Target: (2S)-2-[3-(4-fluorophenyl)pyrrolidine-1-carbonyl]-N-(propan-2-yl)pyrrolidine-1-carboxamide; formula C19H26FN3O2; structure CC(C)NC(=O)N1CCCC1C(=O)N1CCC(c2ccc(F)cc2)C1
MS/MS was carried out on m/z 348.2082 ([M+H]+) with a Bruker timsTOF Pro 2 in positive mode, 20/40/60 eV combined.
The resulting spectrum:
MZ  Height
70.066  67
109.046  3
125.071  4
141.066  2
149.077  6
155.119  17
166.104  20
183.114  16
263.156  100
289.137  7
Collision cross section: 189.1
